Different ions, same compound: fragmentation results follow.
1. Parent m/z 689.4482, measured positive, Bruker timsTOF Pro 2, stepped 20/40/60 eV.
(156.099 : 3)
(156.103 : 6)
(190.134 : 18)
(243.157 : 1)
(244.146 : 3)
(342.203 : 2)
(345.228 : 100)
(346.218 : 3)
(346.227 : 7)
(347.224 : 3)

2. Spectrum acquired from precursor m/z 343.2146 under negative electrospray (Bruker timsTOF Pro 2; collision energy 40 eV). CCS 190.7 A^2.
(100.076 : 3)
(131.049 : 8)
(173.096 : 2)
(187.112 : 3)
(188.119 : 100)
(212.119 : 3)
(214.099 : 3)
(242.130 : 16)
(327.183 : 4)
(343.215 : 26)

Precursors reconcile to 344.2205 from 689.4482 as [2M+H]+, 344.2219 from 343.2146 as [M-H]-.
1. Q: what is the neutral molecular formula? C19H28N4O2
2. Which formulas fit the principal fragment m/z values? from the [M-H]- precursor, 327.183 C18H23N4O2-, 242.130 C14H16N3O-, 212.119 C13H14N3-, 188.119 C11H14N3-
3. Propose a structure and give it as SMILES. CC(C)(C)C(=O)NCCC(=O)Nc1ccc2[nH]c(C(C)(C)C)nc2c1
